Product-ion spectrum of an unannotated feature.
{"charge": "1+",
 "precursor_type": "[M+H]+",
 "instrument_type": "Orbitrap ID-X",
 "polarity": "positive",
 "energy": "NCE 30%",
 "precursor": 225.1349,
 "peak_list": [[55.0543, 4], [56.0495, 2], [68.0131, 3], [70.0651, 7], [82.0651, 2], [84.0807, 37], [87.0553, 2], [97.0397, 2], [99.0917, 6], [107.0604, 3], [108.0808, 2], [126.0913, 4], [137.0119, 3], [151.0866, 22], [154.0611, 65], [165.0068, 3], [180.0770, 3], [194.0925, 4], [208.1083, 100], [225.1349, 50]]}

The [M+H]+ assignment implies a neutral mass of 225.1349 - 1.0073 = 224.1276 Da.
Entry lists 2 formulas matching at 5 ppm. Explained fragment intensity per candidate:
C10H16N4O2 +1.3 ppm, 98%
C7H17FN4O3 -3.8 ppm, 21%
best_formula=C10H16N4O2 ppm_error=+1.3 rdbe=5
Explaining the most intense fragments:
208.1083 C10H14N3O2+, loss of ammonia (H3N)
154.0611 C6H8N3O2+, loss of C4H9N
99.0917 C5H11N2+, loss of C5H6N2O2
84.0807 C5H10N+, loss of C5H7N3O2; tetrahydropyridinium (piperidine type)
70.0651 C4H8N+, loss of C6H9N3O2
Which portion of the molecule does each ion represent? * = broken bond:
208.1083 *C1CCN(c2cc(=O)n(C)c(=O)[nH]2)CC1
99.0917 *N1CCC(N)CC1
The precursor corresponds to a C10H16N4O2 species with structure Cn1c(=O)cc(N2CCC(N)CC2)[nH]c1=O.
